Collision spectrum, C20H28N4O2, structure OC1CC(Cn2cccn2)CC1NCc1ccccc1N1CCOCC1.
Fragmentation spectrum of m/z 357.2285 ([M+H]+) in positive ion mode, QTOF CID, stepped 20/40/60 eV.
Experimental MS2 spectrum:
strong (>30%): 176.108 [C11H14NO+]
medium (5-30%): 148.113 [C10H14N+] 146.097 [C10H12N+] 120.081 [C8H10N+] 118.066 [C8H8N+]
weak (<5%): 357.229 [C20H29N4O2+] 133.089 [C9H11N+] 132.081 [C9H10N+] 131.073 [C9H9N+] 130.066 [C9H8N+] 117.058 [C8H7N+] 91.055 [C7H7+]
CCS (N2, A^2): 179.8
